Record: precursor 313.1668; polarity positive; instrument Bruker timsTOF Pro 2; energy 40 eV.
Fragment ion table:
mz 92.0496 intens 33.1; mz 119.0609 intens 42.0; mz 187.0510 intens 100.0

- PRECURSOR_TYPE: [M+H]+
- What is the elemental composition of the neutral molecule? C17H20N4O2
- Give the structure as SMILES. Cc1ccc2ncc(C(=O)N3CCC4CCC(C3)N4)c(=O)n2c1
